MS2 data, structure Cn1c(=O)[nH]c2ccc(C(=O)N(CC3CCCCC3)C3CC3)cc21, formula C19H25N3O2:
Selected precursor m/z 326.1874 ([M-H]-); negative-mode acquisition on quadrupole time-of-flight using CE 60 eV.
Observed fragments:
high, >30%: m/z 146.0487 [C8H6N2O-]
mid, 5-30%: m/z 145.0410 [C8H5N2O-]; 202.0636 [C10H8N3O2-]
low, <5%: m/z 160.0293 [C8H4N2O2-]; 173.0734; 187.0902; 214.0616 [C11H8N3O2-]
Collision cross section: 190.2
